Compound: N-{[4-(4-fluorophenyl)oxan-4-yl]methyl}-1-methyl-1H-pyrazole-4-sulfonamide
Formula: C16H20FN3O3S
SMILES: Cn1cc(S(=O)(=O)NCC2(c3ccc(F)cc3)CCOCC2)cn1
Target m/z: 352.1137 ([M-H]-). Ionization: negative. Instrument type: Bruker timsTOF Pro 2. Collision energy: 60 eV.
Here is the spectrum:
ABUNDANT, >30%: 177.072 [C11H10FO-] / 159.062 [C11H8F-] / 147.062 [C10H8F-] / 121.046 [C8H6F-] / 81.046 [C4H5N2-]
LESS ABUNDANT, 5-30%: 145.046 [C10H6F-] / 145.008 [C4H5N2O2S-] / 95.031 [C6H4F-]
CCS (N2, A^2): 182.2
